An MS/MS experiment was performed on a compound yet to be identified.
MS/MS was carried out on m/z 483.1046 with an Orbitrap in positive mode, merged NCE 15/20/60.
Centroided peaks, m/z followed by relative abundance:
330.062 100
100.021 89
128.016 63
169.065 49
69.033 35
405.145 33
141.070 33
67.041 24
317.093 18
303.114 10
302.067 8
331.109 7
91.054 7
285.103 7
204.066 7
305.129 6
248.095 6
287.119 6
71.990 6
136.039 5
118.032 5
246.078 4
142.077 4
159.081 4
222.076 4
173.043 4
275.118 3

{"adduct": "[M+H]+", "formula": "C24H22N2O5S2", "smiles": "CC(=Cc1ccccc1)C=C1SC(=S)N(CCCC(=O)Nc2ccc(C(=O)O)c(O)c2)C1=O"}
